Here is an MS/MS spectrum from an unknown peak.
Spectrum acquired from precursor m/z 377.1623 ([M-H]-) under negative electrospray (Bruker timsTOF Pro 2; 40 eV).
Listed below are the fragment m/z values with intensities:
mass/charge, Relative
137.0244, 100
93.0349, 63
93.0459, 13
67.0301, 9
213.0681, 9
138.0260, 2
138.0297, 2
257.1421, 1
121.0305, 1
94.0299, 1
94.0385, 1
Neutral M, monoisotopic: 378.1692
Which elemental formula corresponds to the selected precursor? C21H21N4O3-
Which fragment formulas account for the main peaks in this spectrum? 93.0459 C5H5N2-; 93.0349 C6H5O-; 67.0301 C3H3N2-
Deduce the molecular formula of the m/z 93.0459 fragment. C5H5N2-
Neutral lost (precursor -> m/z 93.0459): C16H16N2O3
Determine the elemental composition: C21H22N4O3
Rings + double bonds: 13
What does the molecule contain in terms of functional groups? amide; alcohol; benzene ring; pyridine; pyrazole
Compound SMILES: O=C(NC1CC(Cn2cccn2)CC1O)c1ccccc1Oc1cccnc1
